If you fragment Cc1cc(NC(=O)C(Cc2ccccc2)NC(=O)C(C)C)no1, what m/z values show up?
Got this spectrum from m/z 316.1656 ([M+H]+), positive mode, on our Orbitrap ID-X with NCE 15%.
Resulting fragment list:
99.0549 23; 120.0804 54; 190.1223 100
218.1172 61; 246.1233 5; 316.1656 3
